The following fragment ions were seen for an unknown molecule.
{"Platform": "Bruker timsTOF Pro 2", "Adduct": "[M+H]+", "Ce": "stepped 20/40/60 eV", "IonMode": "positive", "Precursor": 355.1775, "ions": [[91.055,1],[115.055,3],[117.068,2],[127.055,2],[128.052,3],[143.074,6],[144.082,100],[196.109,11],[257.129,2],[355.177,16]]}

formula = C19H22N4O3
smiles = CCc1nnc(C2CC(O)CN2C(=O)Cn2cc(C)c3ccccc32)o1
name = 1-[(2R,4R)-2-(5-ethyl-1,3,4-oxadiazol-2-yl)-4-hydroxypyrrolidin-1-yl]-2-(3-methyl-1H-indol-1-yl)ethan-1-one
